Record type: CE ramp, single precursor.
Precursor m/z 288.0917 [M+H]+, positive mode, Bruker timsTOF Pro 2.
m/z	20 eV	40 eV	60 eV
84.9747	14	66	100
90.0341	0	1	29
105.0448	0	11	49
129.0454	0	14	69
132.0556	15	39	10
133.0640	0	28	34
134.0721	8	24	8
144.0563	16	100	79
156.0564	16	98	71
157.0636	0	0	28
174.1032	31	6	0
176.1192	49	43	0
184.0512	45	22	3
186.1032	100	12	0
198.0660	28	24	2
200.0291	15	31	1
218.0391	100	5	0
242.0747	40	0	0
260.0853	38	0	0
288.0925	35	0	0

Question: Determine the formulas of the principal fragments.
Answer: 218.0391 C10H8N3OS+, 186.1032 C11H12N3+, 184.0512 C10H6N3O+, 176.1192 C10H14N3+, 174.1032 C10H12N3+, 156.0564 C9H6N3+, 144.0563 C8H6N3+, 134.0721 C7H8N3+
Question: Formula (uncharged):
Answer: C13H13N5OS
Question: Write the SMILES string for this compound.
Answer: CCCNc1ccc(C#N)cc1NC(=O)c1csnn1
